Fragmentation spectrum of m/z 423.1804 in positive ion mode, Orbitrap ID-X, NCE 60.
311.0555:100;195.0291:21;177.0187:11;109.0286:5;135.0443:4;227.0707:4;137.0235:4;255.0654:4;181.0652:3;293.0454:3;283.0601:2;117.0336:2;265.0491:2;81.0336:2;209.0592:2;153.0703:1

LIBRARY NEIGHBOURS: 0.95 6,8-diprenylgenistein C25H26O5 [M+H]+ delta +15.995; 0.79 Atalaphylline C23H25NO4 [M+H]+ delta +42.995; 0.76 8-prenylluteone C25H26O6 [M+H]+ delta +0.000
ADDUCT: [M+H]+
CANDIDATE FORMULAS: C17H28ClFN4O5 (-0.2 ppm), C25H26O6 (+0.4 ppm), C13H29F3N6O2S2 (-3.4 ppm), C15H27FN6O5S (-3.9 ppm), C15H33ClFN2O6P (-4.2 ppm); 88 CHNOPSFCl formulas within 5 ppm
FORMULA: C25H26O6
FRAGMENTS: 311.0555 C17H11O6+; 255.0654 C15H11O4+; 227.0707 C14H11O3+; 109.0286 C6H5O2+
SMILES: CC(C)=CCc1c(O)c(CC=C(C)C)c2occ(-c3ccc(O)c(O)c3)c(=O)c2c1O
NAME: 6,8-Diprenylorobol
REPORTED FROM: Millettia pachycarpa, Flemingia macrophylla, Erythrina sigmoidea, Millettia extensa and 1 more
